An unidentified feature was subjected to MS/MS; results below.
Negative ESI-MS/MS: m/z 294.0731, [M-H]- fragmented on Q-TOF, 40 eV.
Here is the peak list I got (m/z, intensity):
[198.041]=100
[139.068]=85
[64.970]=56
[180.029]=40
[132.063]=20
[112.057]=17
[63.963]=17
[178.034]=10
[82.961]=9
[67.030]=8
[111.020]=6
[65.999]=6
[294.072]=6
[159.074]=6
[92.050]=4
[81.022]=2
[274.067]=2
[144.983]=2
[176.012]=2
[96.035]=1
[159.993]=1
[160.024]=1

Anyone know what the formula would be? C10H15F2N3O3S
Key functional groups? aniline nitrogen, sulfonamide
Write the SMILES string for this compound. Cc1onc(N)c1S(=O)(=O)NC1CCC(F)(F)CC1
Assigned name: 3-amino-N-(4,4-difluorocyclohexyl)-5-methyl-1,2-oxazole-4-sulfonamide
